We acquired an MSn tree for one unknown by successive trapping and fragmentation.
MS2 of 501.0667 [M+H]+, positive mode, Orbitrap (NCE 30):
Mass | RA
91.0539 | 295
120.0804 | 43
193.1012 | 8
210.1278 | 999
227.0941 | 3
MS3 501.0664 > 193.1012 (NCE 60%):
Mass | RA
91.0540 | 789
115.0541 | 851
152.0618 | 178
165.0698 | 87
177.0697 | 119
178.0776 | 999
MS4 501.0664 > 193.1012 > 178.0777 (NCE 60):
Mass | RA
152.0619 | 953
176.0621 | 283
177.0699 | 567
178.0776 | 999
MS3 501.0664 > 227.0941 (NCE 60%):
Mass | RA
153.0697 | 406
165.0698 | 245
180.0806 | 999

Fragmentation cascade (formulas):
C23H22IN2O3+ -(C8H9IN2O3)-> C15H13+ -(CH3)-> C14H10+
1. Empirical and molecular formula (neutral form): C23H21IN2O3
2. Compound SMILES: C(Cc1ccccc1)(NCc1ccccc1)C(=O)Nc1ccc(I)cc1C(=O)O
